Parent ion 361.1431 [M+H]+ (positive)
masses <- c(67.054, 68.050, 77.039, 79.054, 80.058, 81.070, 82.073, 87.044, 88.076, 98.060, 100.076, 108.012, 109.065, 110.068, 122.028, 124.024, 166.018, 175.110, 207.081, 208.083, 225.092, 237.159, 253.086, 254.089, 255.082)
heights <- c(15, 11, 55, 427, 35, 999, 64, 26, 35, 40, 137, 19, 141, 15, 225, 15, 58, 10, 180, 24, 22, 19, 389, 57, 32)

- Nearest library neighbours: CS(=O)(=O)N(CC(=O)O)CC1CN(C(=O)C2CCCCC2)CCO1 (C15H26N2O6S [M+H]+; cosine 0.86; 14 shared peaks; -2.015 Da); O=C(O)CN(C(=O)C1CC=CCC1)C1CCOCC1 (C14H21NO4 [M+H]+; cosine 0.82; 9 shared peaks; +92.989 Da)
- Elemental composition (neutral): C15H24N2O6S
- Precursor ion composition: C15H25N2O6S+
- Propose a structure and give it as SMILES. CS(=O)(=O)N(CC(=O)O)CC1CN(C(=O)C2CC2C2CC2)CCO1
- Which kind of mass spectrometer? Bruker timsTOF Pro 2
- CE: 40 eV
- CCS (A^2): 177.1
